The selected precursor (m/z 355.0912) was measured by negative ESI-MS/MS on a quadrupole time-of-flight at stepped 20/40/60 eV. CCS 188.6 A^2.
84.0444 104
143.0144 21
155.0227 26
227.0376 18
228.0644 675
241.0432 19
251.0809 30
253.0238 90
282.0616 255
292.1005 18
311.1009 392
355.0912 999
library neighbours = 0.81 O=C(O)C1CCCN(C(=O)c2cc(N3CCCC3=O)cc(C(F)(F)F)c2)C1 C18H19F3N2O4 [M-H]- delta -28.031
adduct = [M-H]-
formula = C16H15F3N2O4
smiles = O=C(NC1(C(=O)O)CC1)c1cc(N2CCCC2=O)cc(C(F)(F)F)c1
